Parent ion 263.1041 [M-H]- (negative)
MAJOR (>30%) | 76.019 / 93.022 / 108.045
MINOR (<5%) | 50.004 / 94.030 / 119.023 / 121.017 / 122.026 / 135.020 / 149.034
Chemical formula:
C13H16N2O4
Precursor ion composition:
C13H15N2O4-
Which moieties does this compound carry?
carboxylic acid, amide, methoxy, pyridine, pyrrolidine
Structure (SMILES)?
N1(C(=O)c2ccc(OC)nc2)CCCC1CC(=O)O
Instrument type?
Bruker timsTOF Pro 2
Collision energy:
60 eV
CCS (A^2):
166.0
